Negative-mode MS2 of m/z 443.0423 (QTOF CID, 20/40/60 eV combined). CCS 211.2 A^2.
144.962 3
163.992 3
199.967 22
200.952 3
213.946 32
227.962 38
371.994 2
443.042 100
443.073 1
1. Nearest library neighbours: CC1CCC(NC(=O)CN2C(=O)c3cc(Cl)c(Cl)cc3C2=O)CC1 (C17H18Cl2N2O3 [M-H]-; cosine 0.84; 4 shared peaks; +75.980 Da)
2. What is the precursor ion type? [M-H]-
3. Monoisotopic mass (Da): 444.0504
4. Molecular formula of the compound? C19H14Cl2N6O3
5. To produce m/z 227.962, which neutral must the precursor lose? C10H9N5O
6. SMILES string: CCn1nnnc1-c1cccc(NC(=O)CN2C(=O)c3cc(Cl)c(Cl)cc3C2=O)c1
